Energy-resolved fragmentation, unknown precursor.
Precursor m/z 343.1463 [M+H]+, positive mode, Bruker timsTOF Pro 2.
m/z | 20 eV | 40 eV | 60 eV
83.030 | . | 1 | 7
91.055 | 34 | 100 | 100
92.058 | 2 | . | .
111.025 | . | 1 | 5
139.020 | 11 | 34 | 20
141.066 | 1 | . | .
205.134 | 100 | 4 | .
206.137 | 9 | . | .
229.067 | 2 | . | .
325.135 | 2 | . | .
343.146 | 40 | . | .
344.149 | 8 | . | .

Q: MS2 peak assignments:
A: 205.134 C12H17N2O+; 139.020 C7H4FO2+
Q: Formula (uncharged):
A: C19H19FN2O3
Q: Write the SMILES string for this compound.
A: O=C(NCC1CC(=O)N(Cc2ccccc2)C1)c1ccc(F)cc1O
